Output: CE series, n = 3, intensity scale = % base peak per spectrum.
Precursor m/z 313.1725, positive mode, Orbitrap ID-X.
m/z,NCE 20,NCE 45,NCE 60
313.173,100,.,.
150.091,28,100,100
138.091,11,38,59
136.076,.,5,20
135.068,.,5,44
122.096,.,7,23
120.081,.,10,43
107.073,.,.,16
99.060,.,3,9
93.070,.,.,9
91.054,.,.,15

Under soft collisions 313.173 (C16H23F2N2O2+) leads; under hard collisions 150.091 (C9H12NO+) leads.
{"adduct": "[M+H]+", "formula": "C16H22F2N2O2", "smiles": "COc1nc(C)cc(C)c1CNC(=O)C1CCC(F)(F)CC1", "name": "4,4-difluoro-N-[(2-methoxy-4,6-dimethylpyridin-3-yl)methyl]cyclohexane-1-carboxamide"}
